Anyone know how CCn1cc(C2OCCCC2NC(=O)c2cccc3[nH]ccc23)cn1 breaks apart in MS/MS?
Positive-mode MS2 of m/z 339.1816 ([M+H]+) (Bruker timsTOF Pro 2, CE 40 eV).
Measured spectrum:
# Strong (30-100%)
116.0502	144.0450
# Medium (5-30%)
109.0765	151.0871	179.1186
# Weak (0-5%)
89.0392	118.0660	123.0925
